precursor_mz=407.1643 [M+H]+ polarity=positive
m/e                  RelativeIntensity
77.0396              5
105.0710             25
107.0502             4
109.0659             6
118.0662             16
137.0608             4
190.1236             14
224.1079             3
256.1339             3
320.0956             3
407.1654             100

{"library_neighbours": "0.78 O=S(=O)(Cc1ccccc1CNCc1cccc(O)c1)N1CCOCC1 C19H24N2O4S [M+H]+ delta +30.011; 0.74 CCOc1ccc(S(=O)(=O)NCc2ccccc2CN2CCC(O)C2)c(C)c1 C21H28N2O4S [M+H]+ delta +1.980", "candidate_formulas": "C20H26N2O5S (+1.9 ppm), C13H29ClF2N6S2 (+4.6 ppm), C16H17F3N10 (-4.8 ppm); 153 CHNOPSFCl formulas within 10 ppm", "formula": "C20H26N2O5S", "smiles": "COc1ccc(OC)c(S(=O)(=O)NCc2ccccc2CN2CCC(O)C2)c1", "instrument": "Bruker timsTOF Pro 2", "collision_energy": "stepped 20/40/60 eV", "ccs": "192.1"}
